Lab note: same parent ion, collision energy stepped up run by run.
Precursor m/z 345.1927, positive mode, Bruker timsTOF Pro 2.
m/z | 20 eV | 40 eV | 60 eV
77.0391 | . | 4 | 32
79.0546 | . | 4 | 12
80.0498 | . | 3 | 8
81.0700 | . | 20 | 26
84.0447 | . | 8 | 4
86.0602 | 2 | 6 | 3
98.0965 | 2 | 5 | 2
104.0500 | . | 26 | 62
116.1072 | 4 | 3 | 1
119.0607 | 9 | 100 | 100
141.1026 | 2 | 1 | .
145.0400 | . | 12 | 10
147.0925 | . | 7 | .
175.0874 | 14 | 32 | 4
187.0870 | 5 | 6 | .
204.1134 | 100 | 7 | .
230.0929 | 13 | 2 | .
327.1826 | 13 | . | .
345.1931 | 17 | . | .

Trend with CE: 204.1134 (C11H14N3O+) dominant early, 119.0607 (C7H7N2+) dominant late.
{"adduct": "[M+H]+", "fragments": "327.1826 C18H23N4O2+, 230.0929 C12H12N3O2+, 204.1134 C11H14N3O+, 175.0874 C10H11N2O+, 145.0400 C8H5N2O+, 119.0607 C7H7N2+, 104.0500 C7H6N+, 81.0700 C6H9+", "formula": "C18H24N4O3", "smiles": "CC(CNC(=O)NCC1CCC(O)C1)c1nc(-c2ccccc2)no1"}
